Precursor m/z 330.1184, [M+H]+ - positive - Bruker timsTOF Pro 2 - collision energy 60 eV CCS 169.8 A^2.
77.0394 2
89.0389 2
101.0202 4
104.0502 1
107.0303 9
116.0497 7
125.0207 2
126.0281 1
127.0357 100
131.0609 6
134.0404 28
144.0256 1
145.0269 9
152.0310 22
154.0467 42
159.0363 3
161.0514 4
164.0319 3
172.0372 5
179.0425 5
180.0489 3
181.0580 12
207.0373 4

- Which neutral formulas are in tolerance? C13H14F3N5O2 (+3.5 ppm), C14H23Cl2F2NO (-4.1 ppm), C16H21F2NS2 (+8.4 ppm); 52 CHNOPSFCl formulas within 10 ppm
- What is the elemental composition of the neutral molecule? C13H14F3N5O2
- Structural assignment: CC(O)CNC(=O)Nc1cn(-c2ccccc2C(F)(F)F)nn1
